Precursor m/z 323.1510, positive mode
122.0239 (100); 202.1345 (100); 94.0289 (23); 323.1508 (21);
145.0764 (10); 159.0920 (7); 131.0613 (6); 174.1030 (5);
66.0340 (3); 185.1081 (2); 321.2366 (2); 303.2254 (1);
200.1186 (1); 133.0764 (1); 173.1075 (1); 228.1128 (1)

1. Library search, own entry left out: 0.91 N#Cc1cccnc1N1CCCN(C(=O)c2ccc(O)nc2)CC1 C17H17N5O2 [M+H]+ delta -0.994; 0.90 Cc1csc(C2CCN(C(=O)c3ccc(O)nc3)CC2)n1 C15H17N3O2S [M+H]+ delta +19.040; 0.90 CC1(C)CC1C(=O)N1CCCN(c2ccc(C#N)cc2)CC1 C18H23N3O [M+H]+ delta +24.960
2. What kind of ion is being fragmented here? [M+H]+
3. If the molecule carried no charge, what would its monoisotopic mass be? 322.1430
4. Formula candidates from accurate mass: C15H19FN4O3 (-1.2 ppm), C9H20FN8O2P (+2.0 ppm), C18H18N4O2 (+2.3 ppm), C17H23ClN2O2 (-3.4 ppm), C11H23FN6S2 (+8.6 ppm); 39 CHNOPSFCl formulas within 10 ppm
5. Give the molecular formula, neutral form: C18H18N4O2
6. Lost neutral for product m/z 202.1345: C6H3NO2
7. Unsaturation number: 12
8. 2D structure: n1cc(C(=O)N2CCCN(c3ccccc3C#N)CC2)ccc1O
9. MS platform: Bruker timsTOF Pro 2
10. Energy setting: stepped 20/40/60 eV
11. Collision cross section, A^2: 174.6
